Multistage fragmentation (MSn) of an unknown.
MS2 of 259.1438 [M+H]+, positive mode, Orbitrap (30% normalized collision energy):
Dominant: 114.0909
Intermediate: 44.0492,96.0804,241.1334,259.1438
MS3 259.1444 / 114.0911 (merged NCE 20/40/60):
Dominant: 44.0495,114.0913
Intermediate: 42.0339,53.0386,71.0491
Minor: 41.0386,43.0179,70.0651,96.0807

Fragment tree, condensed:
C15H19N2O2+, minus C9H7NO gives C6H12NO+
formula: C15H18N2O2
smiles: OC1CCN(Cc2cc(-c3ccccc3)on2)CC1
